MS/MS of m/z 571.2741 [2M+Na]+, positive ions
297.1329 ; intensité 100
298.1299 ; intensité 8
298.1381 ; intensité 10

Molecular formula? C14H18N4O2. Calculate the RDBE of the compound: 8. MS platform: Bruker timsTOF Pro 2. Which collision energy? 20 eV. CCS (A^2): 231.2.
